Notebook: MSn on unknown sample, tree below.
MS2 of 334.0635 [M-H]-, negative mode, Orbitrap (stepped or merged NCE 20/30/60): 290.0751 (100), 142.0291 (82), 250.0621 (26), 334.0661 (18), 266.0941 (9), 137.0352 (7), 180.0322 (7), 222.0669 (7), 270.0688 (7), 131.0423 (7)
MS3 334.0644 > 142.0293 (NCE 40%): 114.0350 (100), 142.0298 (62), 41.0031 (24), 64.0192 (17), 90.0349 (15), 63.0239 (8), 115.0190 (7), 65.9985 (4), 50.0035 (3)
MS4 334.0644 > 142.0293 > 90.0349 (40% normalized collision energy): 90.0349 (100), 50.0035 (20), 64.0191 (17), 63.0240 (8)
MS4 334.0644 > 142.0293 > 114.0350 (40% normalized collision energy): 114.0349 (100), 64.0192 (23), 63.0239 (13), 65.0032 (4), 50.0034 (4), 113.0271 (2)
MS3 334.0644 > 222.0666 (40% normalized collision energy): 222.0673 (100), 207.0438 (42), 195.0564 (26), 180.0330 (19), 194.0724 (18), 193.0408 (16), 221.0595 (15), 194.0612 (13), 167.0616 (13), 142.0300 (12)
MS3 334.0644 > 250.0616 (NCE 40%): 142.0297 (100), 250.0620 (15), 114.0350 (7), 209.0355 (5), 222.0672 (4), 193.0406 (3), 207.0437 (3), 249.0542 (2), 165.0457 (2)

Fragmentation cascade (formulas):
C15H10F2N3O4- -(C6H6F2N2O3)-> C9H4NO- -(C3O)-> C6H4N-
C15H10F2N3O4- -(C6H6F2N2O3)-> C9H4NO- -(CO)-> C8H4N-
C15H10F2N3O4- -(C2H2F2O3)-> C13H8N3O-
C15H10F2N3O4- -(CH2F2O2)-> C14H8N3O2-
Formula: C15H11F2N3O4
Smiles: c1cc(NC(=O)c2cnn(C)c2C(F)F)cc2cc(C(=O)O)oc12
